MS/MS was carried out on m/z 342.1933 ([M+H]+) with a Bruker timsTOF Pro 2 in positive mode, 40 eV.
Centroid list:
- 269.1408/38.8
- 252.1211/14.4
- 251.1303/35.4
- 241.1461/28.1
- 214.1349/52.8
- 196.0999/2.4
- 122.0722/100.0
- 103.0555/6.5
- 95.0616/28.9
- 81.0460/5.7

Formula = C18H23N5O2
Smiles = N(C(=O)c1cc(C)nc(NC)n1)C(Cc1ccccc1)C(=O)N(C)C
